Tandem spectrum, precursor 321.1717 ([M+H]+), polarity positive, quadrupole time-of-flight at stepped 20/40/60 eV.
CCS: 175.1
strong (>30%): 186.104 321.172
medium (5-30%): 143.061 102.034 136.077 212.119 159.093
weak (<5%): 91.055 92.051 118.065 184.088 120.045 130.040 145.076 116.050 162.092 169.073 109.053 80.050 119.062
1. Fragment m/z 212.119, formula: C13H14N3+
2. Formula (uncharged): C19H20N4O
3. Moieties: phenol; aniline nitrogen; benzene ring; piperazine
4. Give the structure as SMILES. c1(O)ccccc1N1CCN(c2nc3ccccc3nc2C)CC1
